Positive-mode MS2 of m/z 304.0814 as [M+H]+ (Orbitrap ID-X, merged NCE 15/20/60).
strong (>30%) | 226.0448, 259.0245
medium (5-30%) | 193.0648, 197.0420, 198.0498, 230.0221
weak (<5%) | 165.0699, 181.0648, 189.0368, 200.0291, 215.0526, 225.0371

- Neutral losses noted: C2H7N (dimethylamine or ethylamine) to 259.0245
- What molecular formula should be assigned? C16H17NOS2
- Which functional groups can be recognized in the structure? ketone; tertiary amine; thioether; benzene ring; thiophene
- Proposed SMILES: Cc1sc(CN(C)C)c2c1C(=O)c1ccccc1CS2
